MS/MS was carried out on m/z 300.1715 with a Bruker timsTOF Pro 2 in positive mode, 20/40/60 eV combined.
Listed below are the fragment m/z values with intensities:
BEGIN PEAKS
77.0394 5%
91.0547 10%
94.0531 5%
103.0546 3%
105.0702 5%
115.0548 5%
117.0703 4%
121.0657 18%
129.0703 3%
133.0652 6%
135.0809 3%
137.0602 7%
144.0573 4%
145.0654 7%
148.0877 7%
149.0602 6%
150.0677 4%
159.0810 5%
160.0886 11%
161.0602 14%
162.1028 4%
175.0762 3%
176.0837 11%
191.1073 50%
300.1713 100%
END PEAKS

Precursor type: [M+H]+
Molecular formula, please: C17H21N3O2
Groups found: methoxy, tertiary amine, benzene ring, pyrrolidine, pyrimidine
Structure, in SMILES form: c1cc(OC)c(C2CCCN2Cc2ncccn2)cc1OC
